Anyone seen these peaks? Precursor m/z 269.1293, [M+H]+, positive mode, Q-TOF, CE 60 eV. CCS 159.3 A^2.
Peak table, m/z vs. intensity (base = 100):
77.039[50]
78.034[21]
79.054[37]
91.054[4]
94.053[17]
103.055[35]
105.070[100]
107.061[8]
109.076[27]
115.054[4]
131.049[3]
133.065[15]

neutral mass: 268.1212
precursor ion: C16H17N2O2+
fragments: 105.070 C8H9+, 79.054 C6H7+, 77.039 C6H5+
diagnostic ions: 91.054 = benzyl/tropylium; 77.039 = phenyl
formula: C16H16N2O2
rdbe: 10
groups: amide; benzene ring; pyridine
smiles: c1ccc2c(c1)C(C(=O)N(C)c1ccccn1)CCO2
